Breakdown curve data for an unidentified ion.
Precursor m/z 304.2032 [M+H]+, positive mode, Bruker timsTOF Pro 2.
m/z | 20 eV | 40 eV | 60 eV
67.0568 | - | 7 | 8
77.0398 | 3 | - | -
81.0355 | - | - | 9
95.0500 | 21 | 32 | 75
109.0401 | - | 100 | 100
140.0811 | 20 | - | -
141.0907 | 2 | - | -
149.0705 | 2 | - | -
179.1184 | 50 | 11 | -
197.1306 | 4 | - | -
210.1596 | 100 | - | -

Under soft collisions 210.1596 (C11H20N3O+) leads; under hard collisions 109.0401 (C5H5N2O+) leads.
Assign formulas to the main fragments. 210.1596 C11H20N3O+, 179.1184 C10H15N2O+, 140.0811 C6H10N3O+, 109.0401 C5H5N2O+, 95.0500 C6H7O+. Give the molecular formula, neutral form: C17H25N3O2. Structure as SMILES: CCC(CC)n1nc(C(=O)N(C)Cc2ccoc2C)cc1C.
